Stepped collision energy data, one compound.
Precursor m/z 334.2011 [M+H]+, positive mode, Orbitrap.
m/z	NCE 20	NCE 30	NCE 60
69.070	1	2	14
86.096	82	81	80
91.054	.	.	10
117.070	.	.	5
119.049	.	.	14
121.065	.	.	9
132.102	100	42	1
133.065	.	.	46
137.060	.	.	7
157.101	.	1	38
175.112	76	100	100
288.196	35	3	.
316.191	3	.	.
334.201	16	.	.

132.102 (C6H14NO2+) is most intense at low collision energy but is overtaken by 175.112 (C12H15O+) at high collision energy.
Dominant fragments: 288.196 C18H26NO2+, 175.112 C12H15O+, 157.101 C12H13+, 133.065 C9H9O+, 132.102 C6H14NO2+, 119.049 C8H7O+, 86.096 C5H12N+, 69.070 C5H9+. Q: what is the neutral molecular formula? C19H27NO4. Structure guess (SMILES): CCC(C)C(NC(=O)Cc1ccc2c(c1)CCC(C)(C)O2)C(=O)O.
